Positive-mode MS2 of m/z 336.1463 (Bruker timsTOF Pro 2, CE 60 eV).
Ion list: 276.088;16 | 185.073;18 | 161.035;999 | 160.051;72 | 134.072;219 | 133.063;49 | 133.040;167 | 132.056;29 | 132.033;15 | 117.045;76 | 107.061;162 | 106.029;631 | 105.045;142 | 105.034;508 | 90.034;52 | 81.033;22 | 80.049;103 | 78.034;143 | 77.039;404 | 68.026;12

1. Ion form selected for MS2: [M+H]+
2. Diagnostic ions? 77.039 = phenyl
3. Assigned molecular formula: C18H17N5O2
4. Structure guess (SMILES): CC(C)n1ncc2cc(NC(=O)c3cc(-c4ccco4)[nH]n3)ccc21
5. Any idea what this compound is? 5-(furan-2-yl)-N-[1-(propan-2-yl)-1H-indazol-5-yl]-1H-pyrazole-3-carboxamide
